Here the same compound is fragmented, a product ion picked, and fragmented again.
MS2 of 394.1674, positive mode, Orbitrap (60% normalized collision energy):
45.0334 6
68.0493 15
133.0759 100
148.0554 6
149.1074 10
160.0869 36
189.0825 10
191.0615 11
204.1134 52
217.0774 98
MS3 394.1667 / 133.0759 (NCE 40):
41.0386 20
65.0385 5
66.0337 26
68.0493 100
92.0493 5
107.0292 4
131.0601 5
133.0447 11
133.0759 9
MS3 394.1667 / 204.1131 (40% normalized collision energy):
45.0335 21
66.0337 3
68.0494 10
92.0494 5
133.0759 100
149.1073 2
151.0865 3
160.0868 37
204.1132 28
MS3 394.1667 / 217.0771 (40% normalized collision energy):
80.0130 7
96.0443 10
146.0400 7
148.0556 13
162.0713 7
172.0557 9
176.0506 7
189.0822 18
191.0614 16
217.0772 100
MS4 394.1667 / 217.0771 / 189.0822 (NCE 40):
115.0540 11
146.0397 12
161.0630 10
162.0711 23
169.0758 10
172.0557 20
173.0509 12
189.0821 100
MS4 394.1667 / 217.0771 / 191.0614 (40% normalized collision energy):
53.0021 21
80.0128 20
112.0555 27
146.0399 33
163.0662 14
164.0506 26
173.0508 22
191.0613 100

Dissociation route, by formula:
C21H21FN5O2+, minus C13H12FN3O2 gives C8H9N2+
C21H21FN5O2+, minus C10H7FN2O gives C11H14N3O+
C21H21FN5O2+, minus C9H11N3O gives C12H10FN2O+, minus CO gives C11H10FN2+
C21H21FN5O2+, minus C9H11N3O gives C12H10FN2O+, minus C2H2 gives C10H8FN2O+
Q: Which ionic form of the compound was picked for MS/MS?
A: [M+H]+
Q: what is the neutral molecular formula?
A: C21H20FN5O2
Q: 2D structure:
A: Cc1cc(C(=O)NCCn2nc(-c3ccc(F)cc3)ccc2=O)nc(C2CC2)n1
